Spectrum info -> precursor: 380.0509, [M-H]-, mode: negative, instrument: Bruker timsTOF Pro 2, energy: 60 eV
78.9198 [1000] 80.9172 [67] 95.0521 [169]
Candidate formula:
C17H20BrNO4
Which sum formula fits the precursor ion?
C17H19BrNO4-
Diagnostic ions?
78.9198 = bromide
Give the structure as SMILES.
O=C(O)CC1(CC(=O)N2CCOC(c3ccc(Br)cc3)C2)CC1
Identity:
2-(1-{2-[2-(4-bromophenyl)morpholin-4-yl]-2-oxoethyl}cyclopropyl)acetic acid
